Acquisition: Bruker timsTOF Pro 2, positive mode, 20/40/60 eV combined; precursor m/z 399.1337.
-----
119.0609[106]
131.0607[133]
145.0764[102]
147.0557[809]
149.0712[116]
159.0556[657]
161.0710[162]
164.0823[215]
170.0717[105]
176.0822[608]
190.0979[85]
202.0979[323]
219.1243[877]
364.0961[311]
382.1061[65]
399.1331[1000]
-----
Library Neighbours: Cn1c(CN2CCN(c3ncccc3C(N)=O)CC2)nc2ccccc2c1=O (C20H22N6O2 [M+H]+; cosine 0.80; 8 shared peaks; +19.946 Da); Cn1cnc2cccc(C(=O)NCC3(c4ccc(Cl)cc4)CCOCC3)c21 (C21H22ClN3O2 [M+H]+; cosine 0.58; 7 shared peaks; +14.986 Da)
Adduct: [M+H]+
Candidate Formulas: C17H32ClO2PS2 (-1.4 ppm), C19H19ClN6O2 (+1.6 ppm), C24H24ClFS (-1.8 ppm), C9H25ClF2N8OS2 (+3.7 ppm), C12H15F5N8O2 (+6.6 ppm); 169 CHNOPSFCl formulas within 10 ppm
Formula: C19H19ClN6O2
Precursor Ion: C19H20ClN6O2+
Smiles: NC(=O)c1cccnc1N1CCN(Cc2nc3ccc(Cl)cc3c(=O)[nH]2)CC1
